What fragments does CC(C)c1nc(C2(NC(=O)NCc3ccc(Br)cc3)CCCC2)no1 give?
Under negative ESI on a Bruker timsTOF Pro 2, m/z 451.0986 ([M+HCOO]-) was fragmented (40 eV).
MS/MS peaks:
above 30% of base peak:
78.919,111.056
5-30%:
111.052,405.095
Ion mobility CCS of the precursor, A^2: 200.2
